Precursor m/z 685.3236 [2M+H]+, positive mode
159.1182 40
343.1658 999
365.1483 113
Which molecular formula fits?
C19H22N2O4
Peak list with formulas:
343.1658 C19H23N2O4+; 159.1182 C12H15+
What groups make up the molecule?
ester, amide, benzene ring, pyrrolidine
Connectivity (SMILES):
CCOC(=O)c1cc(C(=O)N2CC(c3ccc(C)cc3)CC2C)on1
Which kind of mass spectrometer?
Bruker timsTOF Pro 2
Energy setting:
20/40/60 eV combined
CCS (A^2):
269.2
